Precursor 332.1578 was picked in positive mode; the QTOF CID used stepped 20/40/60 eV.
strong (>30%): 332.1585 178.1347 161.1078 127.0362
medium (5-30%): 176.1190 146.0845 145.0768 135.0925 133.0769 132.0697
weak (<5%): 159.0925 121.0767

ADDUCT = [M+H]+
FORMULA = C18H19F2N3O
SMILES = Cc1ccnc(C2CCN(C(=O)Cc3ccc(F)c(F)c3)CC2)n1
